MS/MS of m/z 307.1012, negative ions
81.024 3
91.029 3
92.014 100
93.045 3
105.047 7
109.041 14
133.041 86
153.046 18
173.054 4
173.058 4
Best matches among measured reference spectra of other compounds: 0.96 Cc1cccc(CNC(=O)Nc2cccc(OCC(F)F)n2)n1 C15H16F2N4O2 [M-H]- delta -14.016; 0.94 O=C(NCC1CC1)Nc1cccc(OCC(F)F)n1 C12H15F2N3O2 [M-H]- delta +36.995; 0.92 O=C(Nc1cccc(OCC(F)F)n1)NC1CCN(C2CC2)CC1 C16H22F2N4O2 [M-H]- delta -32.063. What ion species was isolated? [M-H]-. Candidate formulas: C14H14F2N4O2 (0.0 ppm), C9H20N6O2S2 (-1.4 ppm), C12H20O9 (-7.3 ppm), C8H17ClN8O3 (-8.9 ppm); 48 CHNOPSFCl formulas within 10 ppm. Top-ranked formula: C14H14F2N4O2. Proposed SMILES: O=C(NCc1ccncc1)Nc1cccc(OCC(F)F)n1. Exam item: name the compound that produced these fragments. 3-[6-(2,2-difluoroethoxy)pyridin-2-yl]-1-[(pyridin-4-yl)methyl]urea. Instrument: Bruker timsTOF Pro 2. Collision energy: 40 eV. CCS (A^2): 173.1.
